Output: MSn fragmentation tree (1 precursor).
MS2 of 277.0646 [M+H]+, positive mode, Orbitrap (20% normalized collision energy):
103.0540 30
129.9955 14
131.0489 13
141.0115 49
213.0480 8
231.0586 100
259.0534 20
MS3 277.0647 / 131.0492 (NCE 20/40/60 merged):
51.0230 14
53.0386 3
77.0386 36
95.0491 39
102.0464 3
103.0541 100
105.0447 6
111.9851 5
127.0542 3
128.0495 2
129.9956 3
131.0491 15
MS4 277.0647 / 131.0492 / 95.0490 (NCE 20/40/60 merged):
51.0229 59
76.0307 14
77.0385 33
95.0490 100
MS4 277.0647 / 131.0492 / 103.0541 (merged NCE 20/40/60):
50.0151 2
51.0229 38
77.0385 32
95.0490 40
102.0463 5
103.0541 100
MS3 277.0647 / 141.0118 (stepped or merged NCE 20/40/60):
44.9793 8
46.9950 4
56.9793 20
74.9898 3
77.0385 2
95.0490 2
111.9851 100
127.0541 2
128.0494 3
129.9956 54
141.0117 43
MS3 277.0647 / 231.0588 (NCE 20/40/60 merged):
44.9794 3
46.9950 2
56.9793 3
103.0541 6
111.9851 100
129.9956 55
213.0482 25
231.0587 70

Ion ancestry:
C13H13N2O3S+, minus C4H6N2O2S gives C9H7O+, minus C3 gives C6H7O+
C13H13N2O3S+, minus C4H6N2O2S gives C9H7O+, minus CO gives C8H7+
C13H13N2O3S+, minus C8H8O2 gives C5H5N2OS+
C13H13N2O3S+, minus CH2O2 gives C12H11N2OS+
Q: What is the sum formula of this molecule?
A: C13H12N2O3S
Q: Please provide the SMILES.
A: c1cccc(C(CNC(=O)c2cscn2)C(=O)O)c1
